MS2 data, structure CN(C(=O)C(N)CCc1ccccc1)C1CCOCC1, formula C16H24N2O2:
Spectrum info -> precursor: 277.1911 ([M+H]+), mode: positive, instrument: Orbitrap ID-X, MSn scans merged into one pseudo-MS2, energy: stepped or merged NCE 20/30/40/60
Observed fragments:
# BIG PEAKS
91.054,134.096,116.107
# MID-SIZE PEAKS
117.070,277.192,115.054,65.039
# SMALL PEAKS
67.054,44.049,57.070,85.065,55.054
